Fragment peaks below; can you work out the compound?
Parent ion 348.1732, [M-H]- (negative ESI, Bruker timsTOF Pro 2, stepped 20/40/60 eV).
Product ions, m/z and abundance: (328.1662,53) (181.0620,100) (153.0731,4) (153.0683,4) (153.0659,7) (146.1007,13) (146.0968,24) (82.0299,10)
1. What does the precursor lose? FH (hydrogen fluoride) to 328.1662
2. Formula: C18H24FN3O3
3. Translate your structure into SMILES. CCN1CCN(CC(=O)NCC(C)(C)c2ccccc2F)C(=O)C1=O
4. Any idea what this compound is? 2-(4-ethyl-2,3-dioxopiperazin-1-yl)-N-[2-(2-fluorophenyl)-2-methylpropyl]acetamide
